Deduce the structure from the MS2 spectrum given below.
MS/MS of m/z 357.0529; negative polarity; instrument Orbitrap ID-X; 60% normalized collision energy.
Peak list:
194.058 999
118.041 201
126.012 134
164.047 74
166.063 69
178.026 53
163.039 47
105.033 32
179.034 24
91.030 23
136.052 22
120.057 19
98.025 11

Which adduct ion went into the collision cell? [M+Cl]-. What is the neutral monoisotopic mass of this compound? 322.0833. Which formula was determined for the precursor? C14H15Cl2N4O3-. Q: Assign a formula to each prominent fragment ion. 194.058 C8H8N3O3-, 178.026 C7H4N3O3-, 166.063 C7H8N3O2-, 164.047 C7H6N3O2-, 126.012 C6H5ClN-, 118.041 C6H4N3-, 105.033 C5H3N3-. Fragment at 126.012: C6H5ClN-. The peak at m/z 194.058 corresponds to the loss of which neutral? C6H7Cl2N. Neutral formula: C14H15ClN4O3. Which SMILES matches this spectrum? COCc1cc(=O)n(CC(=O)Nc2ccc(Cl)cc2)c(N)n1. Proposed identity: 2-[2-AMINO-4-(METHOXYMETHYL)-6-OXO-1,6-DIHYDROPYRIMIDIN-1-YL]-N-(4-CHLOROPHENYL)ACETAMIDE.
